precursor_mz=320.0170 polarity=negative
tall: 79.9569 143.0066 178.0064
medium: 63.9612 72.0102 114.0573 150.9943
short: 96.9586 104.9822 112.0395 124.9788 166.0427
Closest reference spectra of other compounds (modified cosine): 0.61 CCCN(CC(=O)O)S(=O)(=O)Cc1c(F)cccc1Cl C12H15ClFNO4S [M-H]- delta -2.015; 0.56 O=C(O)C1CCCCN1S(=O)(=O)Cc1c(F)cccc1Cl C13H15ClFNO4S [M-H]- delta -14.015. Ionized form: [M-H]-. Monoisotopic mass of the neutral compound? 321.0238. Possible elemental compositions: C12H13ClFNO4S (+1.5 ppm), C9H15F3NO2PS2 (+2.8 ppm), C12H6F2N5O2P (+4.9 ppm), C13H5F6NO2 (+5.7 ppm); 86 CHNOPSFCl formulas within 10 ppm. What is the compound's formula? C12H13ClFNO4S. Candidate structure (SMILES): C=CCN(CC(=O)O)S(=O)(=O)Cc1cc(Cl)ccc1F. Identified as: 2-[N-(prop-2-en-1-yl)(5-chloro-2-fluorophenyl)methanesulfonamido]acetic acid. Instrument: Bruker timsTOF Pro 2. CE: 60 eV. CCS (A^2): 165.6.
